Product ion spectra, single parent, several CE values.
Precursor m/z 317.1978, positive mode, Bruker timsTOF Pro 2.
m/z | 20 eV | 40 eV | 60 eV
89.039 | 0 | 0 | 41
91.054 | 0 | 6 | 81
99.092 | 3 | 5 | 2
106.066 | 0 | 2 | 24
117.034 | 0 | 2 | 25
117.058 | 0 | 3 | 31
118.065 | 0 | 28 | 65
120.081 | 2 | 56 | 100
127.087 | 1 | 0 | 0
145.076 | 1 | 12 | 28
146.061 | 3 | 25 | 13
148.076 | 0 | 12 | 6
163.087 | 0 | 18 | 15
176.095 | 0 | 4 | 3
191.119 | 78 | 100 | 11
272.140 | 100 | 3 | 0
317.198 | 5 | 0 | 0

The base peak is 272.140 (C15H18N3O2+) when the collision energy is low and 120.081 (C8H10N+) when it is high.
1. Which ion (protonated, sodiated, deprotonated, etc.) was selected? [M+H]+
2. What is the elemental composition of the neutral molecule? C17H24N4O2
3. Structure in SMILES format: CCCCc1noc(CNc2cc(C(=O)NCC)ccc2C)n1
